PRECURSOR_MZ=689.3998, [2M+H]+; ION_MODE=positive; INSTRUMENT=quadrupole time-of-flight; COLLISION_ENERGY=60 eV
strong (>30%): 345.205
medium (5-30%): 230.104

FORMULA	C17H24N6O2
GROUPS	amide, piperidine
NAME	N-[1-(oxolan-2-yl)ethyl]-1-{[1,2,4]triazolo[4,3-b]pyridazin-6-yl}piperidine-4-carboxamide
SMILES	CC(NC(=O)C1CCN(c2ccc3nncn3n2)CC1)C1CCCO1
